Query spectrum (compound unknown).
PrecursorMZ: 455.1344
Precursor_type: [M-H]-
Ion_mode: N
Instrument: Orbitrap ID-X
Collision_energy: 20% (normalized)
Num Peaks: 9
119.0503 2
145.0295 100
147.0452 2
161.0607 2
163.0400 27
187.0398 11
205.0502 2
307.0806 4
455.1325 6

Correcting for [M-H]-, the parent compound comes out at 455.1344 + 1.0073 = 456.1417 Da.
For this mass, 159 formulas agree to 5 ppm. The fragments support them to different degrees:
C22H26F2O6S -0.3 ppm, 100%
C18H17FN10O4 -0.3 ppm, 100%
C24H24O9 -0.8 ppm, 100%
C20H20F4N4O4 -0.9 ppm, 100%
C19H25ClN4O7 +1.1 ppm, 100%
Coverage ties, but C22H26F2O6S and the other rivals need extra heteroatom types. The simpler C24H24O9 is right (-0.8 ppm; RDBE 13).
Here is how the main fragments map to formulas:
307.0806 C15H15O7-, loss of C9H8O2
187.0398 C11H7O3-, loss of C13H16O6
163.0400 C9H7O3-, loss of C15H16O6; coumarate
145.0295 C9H5O2-, loss of C15H18O7
Assign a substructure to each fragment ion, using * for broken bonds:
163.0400 *OC(=O)C=Cc1ccc(O)cc1
Answer: C24H24O9, O=C(C=Cc1ccc(O)cc1)OCC1OC(OC(=O)C=Cc2ccccc2)C(O)C(O)C1O
